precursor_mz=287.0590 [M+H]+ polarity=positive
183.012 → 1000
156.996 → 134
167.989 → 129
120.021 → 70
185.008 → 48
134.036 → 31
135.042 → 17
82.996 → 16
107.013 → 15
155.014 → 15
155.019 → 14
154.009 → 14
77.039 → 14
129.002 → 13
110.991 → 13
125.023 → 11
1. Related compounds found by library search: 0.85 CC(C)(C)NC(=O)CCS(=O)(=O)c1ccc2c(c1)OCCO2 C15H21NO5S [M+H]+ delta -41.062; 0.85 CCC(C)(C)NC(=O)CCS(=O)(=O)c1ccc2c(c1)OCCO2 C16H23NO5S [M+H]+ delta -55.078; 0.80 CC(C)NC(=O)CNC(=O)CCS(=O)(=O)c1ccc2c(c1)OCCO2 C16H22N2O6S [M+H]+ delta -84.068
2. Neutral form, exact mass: 286.0511
3. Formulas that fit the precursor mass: C12H14O6S (+2.1 ppm), C13H7FN4O3 (+5.3 ppm), C8H7F5N4O2 (+9.8 ppm); 49 CHNOPSFCl formulas within 10 ppm
4. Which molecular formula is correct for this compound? C12H14O6S
5. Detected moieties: ester; sulfone; methoxy; benzene ring
6. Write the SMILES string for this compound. COC(=O)CCS(=O)(=O)c1ccc2c(c1)OCCO2
7. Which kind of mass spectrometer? Bruker timsTOF Pro 2
8. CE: 20/40/60 eV combined
9. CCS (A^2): 157.6
